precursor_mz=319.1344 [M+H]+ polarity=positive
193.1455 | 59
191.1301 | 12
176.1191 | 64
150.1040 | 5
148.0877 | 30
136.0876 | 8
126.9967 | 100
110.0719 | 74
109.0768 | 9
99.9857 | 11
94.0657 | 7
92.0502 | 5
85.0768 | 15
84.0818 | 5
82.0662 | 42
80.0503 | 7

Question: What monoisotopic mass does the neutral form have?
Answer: 318.1263
Question: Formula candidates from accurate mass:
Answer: C11H25ClFN2O3P (-1.3 ppm), C14H18N6OS (+2.7 ppm), C13H20ClFN4O2 (+3.9 ppm), C18H22O3S (-5.8 ppm), C8H18ClF3N8 (-7.5 ppm); 52 CHNOPSFCl formulas within 10 ppm
Question: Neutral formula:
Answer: C14H18N6OS
Question: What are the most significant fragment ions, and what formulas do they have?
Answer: 176.1191 C10H14N3+, 126.9967 C4H3N2OS+, 110.0719 C5H8N3+
Question: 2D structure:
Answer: N(C(=O)N1CCC(c2nnc3n2CCC3)CC1)c1nccs1
Question: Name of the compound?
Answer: 4-{5H,6H,7H-pyrrolo[2,1-c][1,2,4]triazol-3-yl}-N-(1,3-thiazol-2-yl)piperidine-1-carboxamide
Question: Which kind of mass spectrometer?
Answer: Bruker timsTOF Pro 2
Question: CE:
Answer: 60 eV
Question: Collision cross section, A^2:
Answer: 171.0
